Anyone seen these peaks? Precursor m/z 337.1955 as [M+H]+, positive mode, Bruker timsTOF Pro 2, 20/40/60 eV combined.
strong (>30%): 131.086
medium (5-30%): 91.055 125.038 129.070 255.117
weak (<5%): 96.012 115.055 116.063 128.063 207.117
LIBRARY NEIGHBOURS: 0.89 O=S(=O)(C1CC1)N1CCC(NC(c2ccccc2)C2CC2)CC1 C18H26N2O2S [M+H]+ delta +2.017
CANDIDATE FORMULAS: C13H23F3N6O (-1.0 ppm), C15H26F6O (-1.7 ppm), C18H28N2O2S (+3.2 ppm), C13H29ClN6S (+5.7 ppm), C11H25FN8OS (+7.8 ppm); 30 CHNOPSFCl formulas within 10 ppm
FORMULA: C18H28N2O2S
FRAGMENTS: 255.117 C12H19N2O2S+; 131.086 C10H11+; 129.070 C10H9+; 125.038 C10H5+; 116.063 C9H8+; 91.055 C7H7+
DIAGNOSTIC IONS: 91.055 = benzyl/tropylium
RDBE: 6
SMILES: CN(C1CCCCC1)S(=O)(=O)N(C)C1CCc2ccccc2C1
